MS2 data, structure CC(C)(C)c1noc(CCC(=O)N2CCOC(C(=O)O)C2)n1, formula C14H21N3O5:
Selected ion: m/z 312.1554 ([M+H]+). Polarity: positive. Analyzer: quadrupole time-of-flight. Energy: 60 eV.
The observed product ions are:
#1 186.0772 = 132 C8H12NO4+
#2 158.0820 = 119 C7H12NO3+
#3 140.0720 = 24 C7H10NO2+
#4 132.0648 = 57 C5H10NO3+
#5 130.0509 = 448 C5H8NO3+
#6 112.0765 = 46 C6H10NO+
#7 112.0394 = 99 C5H6NO2+
#8 98.0597 = 46 C5H8NO+
#9 86.0603 = 1000 C4H8NO+
#10 84.0451 = 128 C4H6NO+
#11 70.0291 = 55 C3H4NO+
#12 68.0489 = 46 C4H6N+
